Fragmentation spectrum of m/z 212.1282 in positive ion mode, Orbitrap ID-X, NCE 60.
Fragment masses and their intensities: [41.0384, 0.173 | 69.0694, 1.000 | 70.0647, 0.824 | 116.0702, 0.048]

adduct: [M+H]+
formula: C11H17NO3
smiles: O=C(O)C1CCCN1C(=O)C1CCCC1
